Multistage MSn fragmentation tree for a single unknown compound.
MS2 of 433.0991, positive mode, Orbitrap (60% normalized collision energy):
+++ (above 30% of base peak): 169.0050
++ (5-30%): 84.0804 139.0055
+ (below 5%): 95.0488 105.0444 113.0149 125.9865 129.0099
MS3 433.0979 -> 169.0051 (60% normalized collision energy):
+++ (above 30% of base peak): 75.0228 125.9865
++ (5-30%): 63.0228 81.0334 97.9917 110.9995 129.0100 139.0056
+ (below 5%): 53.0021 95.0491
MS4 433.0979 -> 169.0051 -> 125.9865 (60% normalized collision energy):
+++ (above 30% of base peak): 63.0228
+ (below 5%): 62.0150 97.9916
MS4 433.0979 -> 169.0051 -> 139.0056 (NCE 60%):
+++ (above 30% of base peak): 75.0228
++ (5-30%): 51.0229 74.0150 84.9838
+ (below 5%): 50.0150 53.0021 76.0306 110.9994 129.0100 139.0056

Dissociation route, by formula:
C21H22ClN2O4S+ -(C13H16N2O2S)-> C8H6ClO2+ -(C2H3O)-> C6H3ClO+
ADDUCT: [M+H]+
FORMULA: C21H21ClN2O4S
SMILES: COc1ccc(Cl)cc1C(=O)N(CC1CCCO1)c1nc2c(OC)cccc2s1
